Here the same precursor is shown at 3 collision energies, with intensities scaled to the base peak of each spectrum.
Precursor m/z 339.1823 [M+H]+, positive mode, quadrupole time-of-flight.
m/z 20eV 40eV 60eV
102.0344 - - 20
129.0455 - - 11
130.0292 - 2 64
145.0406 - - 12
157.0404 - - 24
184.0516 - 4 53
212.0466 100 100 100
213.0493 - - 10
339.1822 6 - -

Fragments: 212.0466 C11H6N3O2+, 184.0516 C10H6N3O+
Formula: C19H22N4O2
Smiles: CC(C)CCN(C(=O)c1c[nH]n2c1nc(=O)c1ccccc12)C1CC1
